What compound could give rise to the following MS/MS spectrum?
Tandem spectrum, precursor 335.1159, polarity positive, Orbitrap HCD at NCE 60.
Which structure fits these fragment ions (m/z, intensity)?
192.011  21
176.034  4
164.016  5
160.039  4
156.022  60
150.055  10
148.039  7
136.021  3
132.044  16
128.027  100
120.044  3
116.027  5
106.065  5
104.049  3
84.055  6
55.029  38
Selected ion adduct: [M+H]+. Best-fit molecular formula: C15H18N4O3S. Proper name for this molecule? isopropyl 3-({[(4-methyl-4H-1,2,4-triazol-3-yl)sulfanyl]acetyl}amino)benzoate. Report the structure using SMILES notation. CC(C)OC(=O)c1cccc(NC(=O)CSc2nncn2C)c1.
